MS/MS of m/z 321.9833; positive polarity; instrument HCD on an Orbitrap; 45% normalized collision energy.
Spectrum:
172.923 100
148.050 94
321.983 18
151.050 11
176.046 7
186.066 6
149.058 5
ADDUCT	[M+H]+
FORMULA	C12H8BrN3O3
SMILES	O=C(Nc1ccc2[nH]c(=O)[nH]c2c1)c1ccc(Br)o1
